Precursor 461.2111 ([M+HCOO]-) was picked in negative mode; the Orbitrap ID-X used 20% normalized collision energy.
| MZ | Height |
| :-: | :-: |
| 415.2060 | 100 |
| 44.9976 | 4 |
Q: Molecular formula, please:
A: C23H32N2O3S
Q: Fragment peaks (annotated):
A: 415.2060 C23H31N2O3S-
Q: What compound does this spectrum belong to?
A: 3-{4-[(tert-butylamino)sulfonyl]phenyl}-N-(2,6-diethylphenyl)propanamide
Q: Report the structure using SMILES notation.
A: CCc1cccc(CC)c1NC(=O)CCc1ccc(S(=O)(=O)NC(C)(C)C)cc1
